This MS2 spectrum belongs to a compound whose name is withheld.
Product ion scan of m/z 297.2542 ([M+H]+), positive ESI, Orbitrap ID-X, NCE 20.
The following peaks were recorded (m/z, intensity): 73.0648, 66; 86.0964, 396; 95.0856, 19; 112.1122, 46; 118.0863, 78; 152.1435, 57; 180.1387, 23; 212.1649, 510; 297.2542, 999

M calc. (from [M+H]+): 297.2542 - 1.0073 = 296.2469 Da
Within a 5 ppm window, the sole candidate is C17H32N2O2 (error +1.8 ppm, RDBE 3).
Fragment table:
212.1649 C12H22NO2+, loss of piperidine (C5H11N)
152.1435 C10H18N+, loss of C7H15NO2
118.0863 C5H12NO2+, loss of C12H21N
112.1122 C7H14N+, loss of C10H19NO2
86.0964 C5H12N+, loss of C12H21NO2
73.0648 C4H9O+, loss of C13H24N2O
Candidate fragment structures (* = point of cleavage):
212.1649 *C1(CNC(=O)C(C)(C)OC)CCCCC1
118.0863 *NC(=O)C(C)(C)OC
112.1122 *NCC1(*)CCCCC1
86.0964 *N1CCCCC1
The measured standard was 2-methoxy-2-methyl-N-{[1-(piperidin-1-yl)cyclohexyl]methyl}propanamide (C17H32N2O2), SMILES COC(C)(C)C(=O)NCC1(N2CCCCC2)CCCCC1.
